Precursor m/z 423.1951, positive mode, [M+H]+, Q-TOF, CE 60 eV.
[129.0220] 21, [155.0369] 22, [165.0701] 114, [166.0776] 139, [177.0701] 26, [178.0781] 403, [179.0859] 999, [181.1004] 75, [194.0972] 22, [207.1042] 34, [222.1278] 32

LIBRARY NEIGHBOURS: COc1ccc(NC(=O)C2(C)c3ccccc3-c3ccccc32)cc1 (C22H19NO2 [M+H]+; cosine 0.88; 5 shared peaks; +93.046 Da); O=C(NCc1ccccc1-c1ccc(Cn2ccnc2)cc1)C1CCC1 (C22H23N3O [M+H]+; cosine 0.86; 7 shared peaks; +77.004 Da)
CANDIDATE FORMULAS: C11H26ClF3N10O2 (-0.6 ppm), C24H27ClN4O (+1.1 ppm), C23H28F2O5 (-6.3 ppm), C14H24F2N8O5 (+9.6 ppm); 144 CHNOPSFCl formulas within 10 ppm
FORMULA: C24H27ClN4O
PRECURSOR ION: C24H28ClN4O+
FRAGMENTS: 181.1004 C14H13+, 179.0859 C14H11+, 178.0781 C14H10+, 166.0776 C13H10+, 165.0701 C13H9+
SMILES: CC(NCc1ccccc1-c1ccc(CN(C)C)cc1)C(=O)Nc1ccc(Cl)cn1
